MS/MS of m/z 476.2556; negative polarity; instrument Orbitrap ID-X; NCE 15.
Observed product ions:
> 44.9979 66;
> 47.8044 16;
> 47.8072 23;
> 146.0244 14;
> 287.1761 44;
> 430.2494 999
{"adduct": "[M+HCOO]-", "formula": "C27H33N3O2", "fragments": "430.2494 C27H32N3O2-; 287.1761 C17H23N2O2-", "smiles": "CC(C)CCNC(=O)C1(C)CCc2ccccc2C(=O)N1CCc1c[nH]c2ccccc12"}
